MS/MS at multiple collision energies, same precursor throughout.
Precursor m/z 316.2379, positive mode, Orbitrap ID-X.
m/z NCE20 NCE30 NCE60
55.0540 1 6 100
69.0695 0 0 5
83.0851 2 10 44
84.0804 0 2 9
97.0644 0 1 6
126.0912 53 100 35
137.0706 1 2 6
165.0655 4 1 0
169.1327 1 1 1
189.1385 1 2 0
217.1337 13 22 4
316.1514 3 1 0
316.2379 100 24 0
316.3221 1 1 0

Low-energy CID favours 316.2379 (C19H30N3O+), whereas high-energy CID favours 55.0540 (C4H7+).
Question: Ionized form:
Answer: [M+H]+
Question: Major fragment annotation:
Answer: 217.1337 C13H17N2O+, 126.0912 C7H12NO+, 83.0851 C6H11+, 55.0540 C4H7+
Question: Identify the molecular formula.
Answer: C19H29N3O
Question: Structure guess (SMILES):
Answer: c1(C)c(C)cccc1N1CCN(C(=O)N2CCC(C)CC2)CC1
